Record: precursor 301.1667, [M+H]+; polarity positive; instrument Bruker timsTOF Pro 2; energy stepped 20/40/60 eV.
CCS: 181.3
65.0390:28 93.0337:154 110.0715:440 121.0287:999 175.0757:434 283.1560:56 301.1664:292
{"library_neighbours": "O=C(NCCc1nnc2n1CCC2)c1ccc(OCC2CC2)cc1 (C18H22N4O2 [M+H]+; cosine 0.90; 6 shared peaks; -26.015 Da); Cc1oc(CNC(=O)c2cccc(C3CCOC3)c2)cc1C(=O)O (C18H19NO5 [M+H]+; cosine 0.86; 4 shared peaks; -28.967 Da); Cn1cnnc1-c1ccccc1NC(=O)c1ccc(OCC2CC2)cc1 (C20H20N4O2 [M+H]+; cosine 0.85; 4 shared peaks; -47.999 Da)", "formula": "C16H20N4O2", "fragments": "283.1560 C16H19N4O+, 175.0757 C11H11O2+, 121.0287 C7H5O2+, 110.0715 C5H8N3+, 93.0337 C6H5O+", "groups": "amide; benzene ring", "smiles": "Cn1cnnc1CCNC(=O)c1ccc(OCC2CC2)cc1"}
